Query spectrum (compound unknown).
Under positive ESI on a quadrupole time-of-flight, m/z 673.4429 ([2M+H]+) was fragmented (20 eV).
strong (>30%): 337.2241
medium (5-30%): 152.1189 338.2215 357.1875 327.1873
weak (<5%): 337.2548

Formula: C17H28N4O3
Smiles: C1CCN(C(=O)NCC2(COC)CCOCC2)C(c2cc[nH]n2)C1
